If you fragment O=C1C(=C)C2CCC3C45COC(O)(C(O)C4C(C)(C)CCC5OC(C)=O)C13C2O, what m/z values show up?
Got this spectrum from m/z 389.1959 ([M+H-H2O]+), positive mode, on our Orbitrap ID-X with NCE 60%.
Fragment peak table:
67.054	29	C5H7+
79.054	50	C6H7+
81.069	32	C6H9+
91.054	48	C7H7+
93.069	32	C7H9+
95.085	39	C7H11+
103.054	37	C8H7+
105.069	100	C8H9+
107.085	31	C8H11+
119.085	36	C9H11+
129.069	31	C10H9+
133.064	80	C9H9O+
141.069	32
143.085	33	C11H11+
155.085	36
167.085	38
181.101	33
183.080	29
197.096	39
209.096	29
